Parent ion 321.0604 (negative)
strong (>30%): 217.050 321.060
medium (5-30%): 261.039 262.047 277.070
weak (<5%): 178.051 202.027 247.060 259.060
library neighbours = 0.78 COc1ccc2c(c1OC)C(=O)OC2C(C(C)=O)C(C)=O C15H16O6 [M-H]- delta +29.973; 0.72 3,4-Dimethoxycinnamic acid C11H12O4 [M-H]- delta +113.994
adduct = [M-H]-
neutral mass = 322.0689
candidate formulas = C17H8F2N4O (+3.3 ppm), C15H14O8 (-3.7 ppm), C11H15F5O3S (+4.6 ppm); 44 CHNOPSFCl formulas within 5 ppm
formula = C15H14O8
class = Organoheterocyclic compounds > Benzopyrans > 1-benzopyrans
smiles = COC(=O)c1c(O)c(O)cc2oc3c(c(=O)c12)COC(C)(O)C3
instrument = Orbitrap ID-X
collision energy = NCE 20%
